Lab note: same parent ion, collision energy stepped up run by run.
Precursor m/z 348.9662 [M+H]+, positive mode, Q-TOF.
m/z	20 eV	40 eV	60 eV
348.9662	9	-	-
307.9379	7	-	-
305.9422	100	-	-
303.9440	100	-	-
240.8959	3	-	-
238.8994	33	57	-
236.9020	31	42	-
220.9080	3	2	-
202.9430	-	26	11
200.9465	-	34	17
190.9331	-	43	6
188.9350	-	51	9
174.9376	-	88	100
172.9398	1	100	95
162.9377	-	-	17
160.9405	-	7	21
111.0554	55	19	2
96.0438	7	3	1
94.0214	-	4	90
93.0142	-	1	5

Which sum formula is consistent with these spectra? C11H10BrFN2O3S. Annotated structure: C(CC#C)(NS(=O)(=O)c1ccc(F)cc1Br)C(N)=O.
